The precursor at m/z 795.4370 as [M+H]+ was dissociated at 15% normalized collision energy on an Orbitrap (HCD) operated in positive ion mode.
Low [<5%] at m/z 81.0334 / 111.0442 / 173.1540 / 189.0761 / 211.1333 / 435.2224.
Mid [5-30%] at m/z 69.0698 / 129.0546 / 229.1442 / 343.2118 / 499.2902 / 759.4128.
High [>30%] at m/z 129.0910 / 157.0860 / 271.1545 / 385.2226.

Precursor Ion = C38H67O17+
Fragments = 499.2902 C26H43O9+, 385.2226 C20H33O7+, 271.1545 C14H23O5+, 157.0860 C8H13O3+, 129.0910 C7H13O2+
Formula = C38H66O17
Class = Carboxylic acids and derivatives / Hexacarboxylic acids and derivatives
Groups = ester, alcohol
Smiles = CCC(C)C(OC(C)=O)C(=O)OC(C(=O)OC(C(=O)OC(C(=O)OC(C(=O)OCC(O)C(O)C(O)C(O)CO)C(C)CC)C(C)CC)C(C)CC)C(C)CC
